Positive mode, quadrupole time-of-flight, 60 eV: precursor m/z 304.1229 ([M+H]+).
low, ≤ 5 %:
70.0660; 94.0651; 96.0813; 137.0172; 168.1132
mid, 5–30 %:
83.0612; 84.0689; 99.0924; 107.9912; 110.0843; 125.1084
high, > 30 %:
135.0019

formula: C14H17N5OS
smiles: O=C(NCC1CN2CCN1CC2)c1ncnc2ccsc12
